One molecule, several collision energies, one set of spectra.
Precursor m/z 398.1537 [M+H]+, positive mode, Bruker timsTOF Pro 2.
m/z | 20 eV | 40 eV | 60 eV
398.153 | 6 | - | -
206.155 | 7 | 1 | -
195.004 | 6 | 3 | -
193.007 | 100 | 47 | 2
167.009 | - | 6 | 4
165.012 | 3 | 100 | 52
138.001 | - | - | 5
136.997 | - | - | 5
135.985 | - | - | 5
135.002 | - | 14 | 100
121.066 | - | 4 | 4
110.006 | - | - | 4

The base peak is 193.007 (C8H5N2O2S+) when the collision energy is low and 135.002 (C6H3N2S+) when it is high.
Question: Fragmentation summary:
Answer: 193.007 C8H5N2O2S+, 165.012 C7H5N2OS+, 135.002 C6H3N2S+
Question: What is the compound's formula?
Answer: C21H23N3O3S
Question: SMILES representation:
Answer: C1(c2ccc(OC)cc2)CCCCCN1C(=O)Cn1cnc2sccc2c1=O
Question: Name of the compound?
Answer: 3-{2-[2-(4-methoxyphenyl)azepan-1-yl]-2-oxoethyl}-3H,4H-thieno[2,3-d]pyrimidin-4-one
